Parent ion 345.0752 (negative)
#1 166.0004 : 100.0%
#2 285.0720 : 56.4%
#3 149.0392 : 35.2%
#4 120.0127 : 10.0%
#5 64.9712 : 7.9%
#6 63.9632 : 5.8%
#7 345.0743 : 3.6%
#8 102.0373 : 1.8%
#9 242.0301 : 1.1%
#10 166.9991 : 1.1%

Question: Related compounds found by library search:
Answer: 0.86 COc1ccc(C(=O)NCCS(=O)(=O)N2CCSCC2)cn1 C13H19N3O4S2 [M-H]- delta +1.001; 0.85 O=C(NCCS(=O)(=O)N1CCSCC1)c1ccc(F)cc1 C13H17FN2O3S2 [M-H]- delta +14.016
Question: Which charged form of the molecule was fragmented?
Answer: [M-H]-
Question: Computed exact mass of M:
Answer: 346.0821
Question: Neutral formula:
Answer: C14H19FN2O3S2
Question: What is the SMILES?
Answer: O=C(Cc1ccc(F)cc1)NCCS(=O)(=O)N1CCSCC1
Question: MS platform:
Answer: Bruker timsTOF Pro 2
Question: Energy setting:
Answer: stepped 20/40/60 eV
Question: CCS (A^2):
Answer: 174.6
